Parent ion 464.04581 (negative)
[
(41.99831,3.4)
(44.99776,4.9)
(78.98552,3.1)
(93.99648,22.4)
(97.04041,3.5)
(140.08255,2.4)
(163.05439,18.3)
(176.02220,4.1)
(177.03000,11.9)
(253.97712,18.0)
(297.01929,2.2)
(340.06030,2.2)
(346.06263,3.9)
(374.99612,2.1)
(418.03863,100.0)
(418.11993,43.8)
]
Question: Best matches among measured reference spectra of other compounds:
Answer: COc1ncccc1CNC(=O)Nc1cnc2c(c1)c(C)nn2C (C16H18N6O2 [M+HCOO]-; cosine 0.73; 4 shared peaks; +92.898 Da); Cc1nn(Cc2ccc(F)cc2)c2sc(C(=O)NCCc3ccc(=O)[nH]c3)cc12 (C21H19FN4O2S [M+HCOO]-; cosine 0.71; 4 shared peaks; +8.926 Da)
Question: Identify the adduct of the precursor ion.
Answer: [M+HCOO]-
Question: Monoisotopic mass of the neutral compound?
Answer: 419.0473
Question: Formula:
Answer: C16H19Cl2N3O4S
Question: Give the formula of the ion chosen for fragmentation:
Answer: C17H20Cl2N3O6S-
Question: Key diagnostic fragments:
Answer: 41.99831 = cyanate
Question: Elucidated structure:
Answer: Clc1ccc(C=CC(=O)NCC(=O)N2CCN(S(C)(=O)=O)CC2)cc1Cl
Question: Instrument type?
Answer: Orbitrap ID-X, MSn scans merged into one pseudo-MS2
Question: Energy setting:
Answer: NCE 15/20/40/60 merged
